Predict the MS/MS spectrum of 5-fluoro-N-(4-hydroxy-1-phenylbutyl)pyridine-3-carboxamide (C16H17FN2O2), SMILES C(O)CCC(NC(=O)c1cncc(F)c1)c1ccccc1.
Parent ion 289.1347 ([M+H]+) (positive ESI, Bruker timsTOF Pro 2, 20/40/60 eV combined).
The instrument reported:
mz,intensity,formula
78.034,7,C5H4N+
91.055,31,
96.025,18,C5H3FN+
98.041,74,C5H5FN+
116.063,7,
124.020,9,C6H3FNO+
129.071,6,
131.086,37,
141.047,97,C6H6FN2O+
147.081,5,
164.108,17,
289.135,100,C16H18FN2O2+
